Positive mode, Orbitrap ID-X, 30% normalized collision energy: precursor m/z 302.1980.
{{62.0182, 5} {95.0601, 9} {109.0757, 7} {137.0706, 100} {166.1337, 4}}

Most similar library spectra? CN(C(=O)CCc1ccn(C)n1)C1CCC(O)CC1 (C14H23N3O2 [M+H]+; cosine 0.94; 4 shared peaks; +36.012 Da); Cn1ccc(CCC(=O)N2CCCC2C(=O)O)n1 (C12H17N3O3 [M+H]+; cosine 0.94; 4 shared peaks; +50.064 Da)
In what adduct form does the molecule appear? [M+H]+
Formula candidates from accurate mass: C8H25ClFN9 (+0.6 ppm), C16H23N5O (+1.5 ppm), C13H24FN5O2 (-2.3 ppm), C14H28N3O2P (-4.0 ppm), C15H28ClN3O (-4.5 ppm); 6 CHNOPSFCl formulas within 5 ppm
Composition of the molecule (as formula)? C16H23N5O
Label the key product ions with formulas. 166.1337 C9H16N3+, 137.0706 C7H9N2O+, 109.0757 C6H9N2+, 95.0601 C5H7N2+
Proposed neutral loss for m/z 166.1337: C7H8N2O
Translate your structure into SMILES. Cc1cc(C2CCN(C(=O)CCc3ccn(C)n3)CC2)n[nH]1
